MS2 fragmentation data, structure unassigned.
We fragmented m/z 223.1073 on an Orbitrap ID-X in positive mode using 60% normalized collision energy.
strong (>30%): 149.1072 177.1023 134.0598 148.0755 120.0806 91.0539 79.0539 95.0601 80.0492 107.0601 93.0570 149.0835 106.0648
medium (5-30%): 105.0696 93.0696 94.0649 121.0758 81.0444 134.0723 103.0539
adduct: [M+H]+
neutral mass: 222.1004
precursor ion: C11H15N2O3+
fragments: 177.1023 C10H13N2O+, 149.1072 C9H13N2+, 148.0755 C9H10NO+, 134.0598 C8H8NO+, 95.0601 C5H7N2+
neutral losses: CH2O2 (formic acid (or H2O + CO)) to 177.1023
formula: C11H14N2O3
rdbe: 6
groups: carboxylic acid
smiles: O=C(O)Cn1nc2c(cc1=O)CCCCC2
